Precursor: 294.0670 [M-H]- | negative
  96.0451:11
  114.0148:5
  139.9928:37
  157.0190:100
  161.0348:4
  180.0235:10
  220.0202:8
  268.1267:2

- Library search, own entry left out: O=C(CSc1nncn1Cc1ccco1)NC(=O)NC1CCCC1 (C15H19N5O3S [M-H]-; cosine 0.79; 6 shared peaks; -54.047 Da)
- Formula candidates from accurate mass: C11H13N5O3S (+1.2 ppm), C11H11ClFN7 (-1.9 ppm), C14H9F4N3 (+3.4 ppm), C11H10FN5O4 (+8.8 ppm); 44 CHNOPSFCl formulas within 10 ppm
- Deduce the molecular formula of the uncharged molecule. C11H13N5O3S
- Note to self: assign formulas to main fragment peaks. 180.0235 C7H6N3OS-, 157.0190 C4H5N4OS-, 139.9928 C4H2N3OS-
- Rings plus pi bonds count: 8
- Compound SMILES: c1nnc(SCC(=O)NC(=O)NC)n1Cc1ccco1
- Instrument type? Bruker timsTOF Pro 2
- Which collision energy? 20 eV
- Collision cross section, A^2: 183.2
